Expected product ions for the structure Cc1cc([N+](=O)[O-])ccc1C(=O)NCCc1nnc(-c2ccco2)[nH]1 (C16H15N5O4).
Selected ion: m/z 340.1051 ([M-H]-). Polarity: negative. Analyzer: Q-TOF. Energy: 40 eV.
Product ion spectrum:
79.020, 3 | 94.031, 5 | 105.033, 2 | 106.043, 8 | 120.057, 84 | 132.056, 16 | 133.030, 3 | 136.040, 44 | 147.044, 5 | 148.052, 100 | 160.052, 46 | 177.077, 7 | 192.053, 3 | 203.058, 79 | 311.079, 2 | 340.108, 11
CCS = 181.3
